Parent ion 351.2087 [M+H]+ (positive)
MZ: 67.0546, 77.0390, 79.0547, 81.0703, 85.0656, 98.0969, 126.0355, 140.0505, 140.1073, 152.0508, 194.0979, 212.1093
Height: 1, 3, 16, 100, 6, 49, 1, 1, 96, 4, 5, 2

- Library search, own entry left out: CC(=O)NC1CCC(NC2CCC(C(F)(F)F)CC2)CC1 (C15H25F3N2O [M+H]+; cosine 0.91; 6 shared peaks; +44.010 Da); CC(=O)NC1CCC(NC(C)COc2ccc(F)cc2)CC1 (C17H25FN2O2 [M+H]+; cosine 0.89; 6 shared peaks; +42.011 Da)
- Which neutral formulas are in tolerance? C19H27FN2O3 (+2.4 ppm), C19H30ClF3 (+7.5 ppm), C24H27FO (-9.1 ppm); 34 CHNOPSFCl formulas within 10 ppm
- Elemental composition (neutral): C19H27FN2O3
- Best-matching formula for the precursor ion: C19H28FN2O3+
- Give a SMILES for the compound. CC(=O)NC1CCC(Nc2cc(F)ccc2OCC2CCCO2)CC1
- Instrument: Bruker timsTOF Pro 2
- Which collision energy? 40 eV
- Collision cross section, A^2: 189.4
